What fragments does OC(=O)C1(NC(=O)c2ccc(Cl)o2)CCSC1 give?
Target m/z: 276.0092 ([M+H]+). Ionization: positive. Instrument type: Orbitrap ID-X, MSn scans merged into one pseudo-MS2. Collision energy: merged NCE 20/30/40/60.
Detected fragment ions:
66.0099, Intensität 120 | 68.0494, Intensität 69 = C4H6N+ | 72.9838, Intensität 687 = C3H2Cl+ | 85.0105, Intensität 87 = C4H5S+ | 100.0214, Intensität 96 = C4H6NS+ | 102.0370, Intensität 94 = C4H8NS+ | 125.0152, Intensität 83 | 128.0163, Intensität 162 = C5H6NOS+ | 128.9736, Intensität 999 = C5H2ClO2+ | 186.9979, Intensität 115 | 202.0088, Intensität 66 = C8H9ClNOS+ | 230.0037, Intensität 704 = C9H9ClNO2S+
